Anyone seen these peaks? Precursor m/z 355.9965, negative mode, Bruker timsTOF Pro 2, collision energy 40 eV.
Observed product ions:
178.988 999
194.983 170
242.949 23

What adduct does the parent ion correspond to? [M-H]-
Possible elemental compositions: C11H9ClN5O5P (+2.2 ppm), C15H8Cl2F3N3 (-2.7 ppm), C12H11ClF3NO4S (-3.3 ppm), C14H7F4N3S2 (+5.7 ppm), C15H7ClF3NO4 (+6.2 ppm); 138 CHNOPSFCl formulas within 10 ppm
Neutral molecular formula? C12H11ClF3NO4S
State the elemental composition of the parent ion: C12H10ClF3NO4S-
Q: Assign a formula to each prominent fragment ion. 178.988 C7H3ClF3-
Structure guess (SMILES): O=C(O)C1CCCN1S(=O)(=O)c1cc(Cl)ccc1C(F)(F)F
